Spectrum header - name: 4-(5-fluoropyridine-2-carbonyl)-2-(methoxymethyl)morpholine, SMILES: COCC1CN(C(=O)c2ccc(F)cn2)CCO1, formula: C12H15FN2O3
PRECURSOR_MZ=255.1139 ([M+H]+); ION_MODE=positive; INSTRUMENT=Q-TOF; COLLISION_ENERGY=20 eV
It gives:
MAJOR, > 30 %: [124.020 / 167.062 / 255.114]
MODERATE, 5–30 %: [96.025 / 168.046 / 223.088]
